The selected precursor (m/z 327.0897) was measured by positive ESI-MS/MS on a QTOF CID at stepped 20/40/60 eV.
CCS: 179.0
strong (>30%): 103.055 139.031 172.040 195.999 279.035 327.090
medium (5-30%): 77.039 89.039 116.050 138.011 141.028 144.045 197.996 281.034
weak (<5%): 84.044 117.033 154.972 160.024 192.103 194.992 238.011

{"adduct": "[M+H]+", "precursor_ion": "C18H16ClN2O2+", "fragments": "172.040 C10H6NO2+; 139.031 C8H8Cl+; 103.055 C8H7+", "diagnostic_ions": "77.039 = phenyl", "formula": "C18H15ClN2O2", "groups": "amide; benzene ring; aryl chloride", "smiles": "O=C(NCCc1ccc(Cl)cc1)c1ccc(-c2cnco2)cc1"}
